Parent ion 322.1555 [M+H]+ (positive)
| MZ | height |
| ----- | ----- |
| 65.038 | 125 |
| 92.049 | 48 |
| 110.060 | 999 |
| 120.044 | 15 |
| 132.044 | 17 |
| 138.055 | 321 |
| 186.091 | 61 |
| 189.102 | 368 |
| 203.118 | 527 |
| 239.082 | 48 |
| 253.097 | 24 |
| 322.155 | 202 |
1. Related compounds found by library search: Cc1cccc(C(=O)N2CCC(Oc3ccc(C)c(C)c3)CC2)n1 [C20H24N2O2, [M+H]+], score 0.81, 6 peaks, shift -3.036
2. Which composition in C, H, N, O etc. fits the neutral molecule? C19H19N3O2
3. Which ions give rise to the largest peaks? 203.118 C12H15N2O+; 189.102 C11H13N2O+; 186.091 C12H12NO+; 110.060 C6H8NO+; 92.049 C6H6N+; 65.038 C5H5+
4. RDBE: 12
5. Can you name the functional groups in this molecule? amide; benzene ring; pyridine; piperidine
6. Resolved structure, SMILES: Cc1ccc(C(=O)N2CCCCC2c2nc3ccccc3o2)nc1
7. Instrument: Orbitrap ID-X, MSn scans merged into one pseudo-MS2
8. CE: merged NCE 20/30/40/60
